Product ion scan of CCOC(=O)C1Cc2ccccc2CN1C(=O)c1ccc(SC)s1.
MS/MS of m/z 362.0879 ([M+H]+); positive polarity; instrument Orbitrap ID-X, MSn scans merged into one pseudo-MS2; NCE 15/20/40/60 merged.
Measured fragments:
44.979 111
53.039 27
68.979 112
69.987 97
85.011 792
113.959 376
128.983 33
130.065 68
132.081 26
156.978 999
204.102 39
288.052 37
316.047 25
